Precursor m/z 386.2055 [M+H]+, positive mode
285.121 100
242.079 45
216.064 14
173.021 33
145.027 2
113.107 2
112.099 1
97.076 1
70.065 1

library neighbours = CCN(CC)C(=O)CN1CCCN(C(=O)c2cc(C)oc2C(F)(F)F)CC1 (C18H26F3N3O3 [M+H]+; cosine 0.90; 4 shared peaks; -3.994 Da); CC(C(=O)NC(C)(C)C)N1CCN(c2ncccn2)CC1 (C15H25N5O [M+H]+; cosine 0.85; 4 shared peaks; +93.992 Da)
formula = C19H26F3N3O2
fragments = 285.121 C14H16F3N2O+, 242.079 C12H11F3NO+, 216.064 C10H9F3NO+, 173.021 C8H4F3O+
smiles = CC(C(=O)NC(C)(C)C)N1CCN(C(=O)c2cccc(C(F)(F)F)c2)CC1
instrument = Bruker timsTOF Pro 2
collision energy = 40 eV
ccs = 200.3
